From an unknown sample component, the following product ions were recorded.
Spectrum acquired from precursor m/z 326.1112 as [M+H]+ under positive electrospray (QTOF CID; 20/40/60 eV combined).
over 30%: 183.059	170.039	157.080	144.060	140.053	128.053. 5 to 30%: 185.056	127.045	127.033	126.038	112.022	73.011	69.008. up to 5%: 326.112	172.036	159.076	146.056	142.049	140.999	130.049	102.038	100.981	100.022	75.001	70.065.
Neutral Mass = 325.1031
Formula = C13H19N5OS2
Rdbe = 7
Smiles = CCCc1nnc(NC(=O)NCC(C)c2ncc(C)s2)s1
